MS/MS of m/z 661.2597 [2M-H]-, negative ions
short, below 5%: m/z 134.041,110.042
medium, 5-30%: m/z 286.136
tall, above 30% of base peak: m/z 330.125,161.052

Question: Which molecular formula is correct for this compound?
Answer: C17H18FN3O3
Question: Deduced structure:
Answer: CC1CC(C(=O)O)CCN1C(=O)c1ccn(-c2ccc(F)cc2)n1
Question: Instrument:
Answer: Bruker timsTOF Pro 2
Question: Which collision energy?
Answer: 60 eV
Question: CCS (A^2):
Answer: 249.2
